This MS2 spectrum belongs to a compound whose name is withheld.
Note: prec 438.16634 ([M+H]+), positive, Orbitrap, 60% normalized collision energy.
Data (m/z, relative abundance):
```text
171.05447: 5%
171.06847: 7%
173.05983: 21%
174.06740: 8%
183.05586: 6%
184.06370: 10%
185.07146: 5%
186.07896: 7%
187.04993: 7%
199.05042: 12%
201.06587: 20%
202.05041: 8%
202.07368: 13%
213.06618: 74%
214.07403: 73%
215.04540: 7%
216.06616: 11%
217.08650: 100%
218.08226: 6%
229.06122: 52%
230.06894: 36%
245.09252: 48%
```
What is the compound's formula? C23H23N3O6. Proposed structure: COc1ccc(-c2ccc(=O)n(CC(=O)NC(Cc3ccccc3)C(=O)O)n2)cc1OC.
